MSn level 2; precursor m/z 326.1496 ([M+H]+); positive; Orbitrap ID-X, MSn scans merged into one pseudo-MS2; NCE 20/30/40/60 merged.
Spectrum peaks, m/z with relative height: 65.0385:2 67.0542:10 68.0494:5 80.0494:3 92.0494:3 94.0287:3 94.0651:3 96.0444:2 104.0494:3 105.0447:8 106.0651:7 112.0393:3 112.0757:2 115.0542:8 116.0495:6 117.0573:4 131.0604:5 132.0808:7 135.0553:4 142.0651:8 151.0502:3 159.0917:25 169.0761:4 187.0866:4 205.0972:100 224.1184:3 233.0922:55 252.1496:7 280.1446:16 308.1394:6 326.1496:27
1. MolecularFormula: C18H19N3O3
2. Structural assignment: O=C(O)c1cccc(N2CCCC(C(=O)Nc3ccccc3)C2)n1
3. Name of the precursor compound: 6-[3-(phenylcarbamoyl)piperidin-1-yl]pyridine-2-carboxylic acid
